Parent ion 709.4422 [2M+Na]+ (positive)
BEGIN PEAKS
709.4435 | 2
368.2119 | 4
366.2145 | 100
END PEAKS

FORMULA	C20H29N3O2
INSTRUMENT	Bruker timsTOF Pro 2
COLLISION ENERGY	20 eV
CCS	281.8
